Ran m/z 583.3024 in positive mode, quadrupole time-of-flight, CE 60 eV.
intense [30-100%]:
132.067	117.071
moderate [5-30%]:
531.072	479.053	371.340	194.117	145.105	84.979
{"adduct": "[2M+H]+", "formula": "C16H21NO4", "rdbe": "7", "smiles": "Cc1ccc(CCC(=O)N2CCOCC2C(=O)O)c(C)c1"}
